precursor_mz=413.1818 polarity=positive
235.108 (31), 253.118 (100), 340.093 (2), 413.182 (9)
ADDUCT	[M+H]+
NEUTRAL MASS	412.1747
FORMULA	C21H24N4O5
PRECURSOR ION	C21H25N4O5+
SMILES	CCC(C)NC(=O)Cn1cccc(-c2nc(-c3ccc(OC)c(OC)c3)no2)c1=O
NAME	N-(BUTAN-2-YL)-2-{3-[3-(3,4-DIMETHOXYPHENYL)-1,2,4-OXADIAZOL-5-YL]-2-OXO-1,2-DIHYDROPYRIDIN-1-YL}ACETAMIDE
INSTRUMENT	Orbitrap ID-X
COLLISION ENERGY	NCE 15
